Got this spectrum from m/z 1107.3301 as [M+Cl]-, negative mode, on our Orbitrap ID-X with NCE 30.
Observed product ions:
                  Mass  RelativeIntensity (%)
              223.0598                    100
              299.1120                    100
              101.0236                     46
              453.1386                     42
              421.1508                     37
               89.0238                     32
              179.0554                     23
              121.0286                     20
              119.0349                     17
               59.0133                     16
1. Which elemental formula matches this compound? C48H64O27
2. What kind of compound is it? Lipids and lipid-like molecules / Saccharolipids
3. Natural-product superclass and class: Terpenoids > Monoterpenoids
4. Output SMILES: CC=C1C(OC2OC(CO)C(O)C(O)C2O)OC=C(C(=O)OC)C1CC(=O)OCC1OC(OCCc2ccc(OC(=O)CC3C(C(=O)OC)=COC(OC4OC(CO)C(O)C(O)C4O)C3=CC)cc2)C(O)C(O)C1O
5. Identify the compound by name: GI-3
6. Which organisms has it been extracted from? Ligustrum lucidum, Fraxinus excelsior, among others
